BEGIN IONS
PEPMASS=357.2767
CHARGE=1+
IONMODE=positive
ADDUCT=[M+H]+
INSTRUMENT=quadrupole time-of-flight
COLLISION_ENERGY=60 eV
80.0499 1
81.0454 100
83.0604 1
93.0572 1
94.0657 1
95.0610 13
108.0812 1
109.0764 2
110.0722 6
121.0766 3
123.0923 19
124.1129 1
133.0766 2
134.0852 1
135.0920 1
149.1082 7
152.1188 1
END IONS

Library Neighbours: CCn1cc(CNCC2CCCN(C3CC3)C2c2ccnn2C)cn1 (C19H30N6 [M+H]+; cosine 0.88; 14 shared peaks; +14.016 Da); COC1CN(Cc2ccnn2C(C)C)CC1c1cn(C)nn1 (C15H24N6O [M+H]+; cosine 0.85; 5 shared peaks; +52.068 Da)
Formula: C20H32N6
Precursor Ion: C20H33N6+
Smiles: CC(C)n1cc(CNCC2CCCN(C3CC3)C2c2ccnn2C)cn1
